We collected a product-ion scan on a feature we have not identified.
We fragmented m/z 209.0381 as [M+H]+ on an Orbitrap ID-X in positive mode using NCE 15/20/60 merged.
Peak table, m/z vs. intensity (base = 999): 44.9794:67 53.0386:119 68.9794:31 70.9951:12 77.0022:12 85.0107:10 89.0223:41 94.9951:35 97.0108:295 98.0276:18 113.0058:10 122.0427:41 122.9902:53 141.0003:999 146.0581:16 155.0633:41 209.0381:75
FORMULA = C9H8N2O2S
GROUPS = carboxylic acid; thiophene; pyrazole
SMILES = C(=O)(O)c1cc(Cn2cccn2)cs1
